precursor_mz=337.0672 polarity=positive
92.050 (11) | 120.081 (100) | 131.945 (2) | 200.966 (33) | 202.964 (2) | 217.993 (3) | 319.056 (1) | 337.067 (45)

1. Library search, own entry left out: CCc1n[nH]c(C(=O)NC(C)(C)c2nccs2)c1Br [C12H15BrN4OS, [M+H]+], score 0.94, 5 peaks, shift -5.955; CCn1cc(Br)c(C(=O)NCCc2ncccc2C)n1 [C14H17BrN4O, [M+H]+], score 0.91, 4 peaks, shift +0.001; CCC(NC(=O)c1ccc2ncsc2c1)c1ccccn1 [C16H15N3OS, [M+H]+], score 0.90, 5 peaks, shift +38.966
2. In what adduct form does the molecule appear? [M+H]+
3. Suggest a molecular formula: C14H17BrN4O
4. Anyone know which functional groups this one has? amide, pyridine, pyrazole, aryl bromide
5. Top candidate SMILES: Cc1cccnc1CCNC(=O)c1nn(C)c(C)c1Br
6. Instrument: Bruker timsTOF Pro 2
7. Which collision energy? stepped 20/40/60 eV
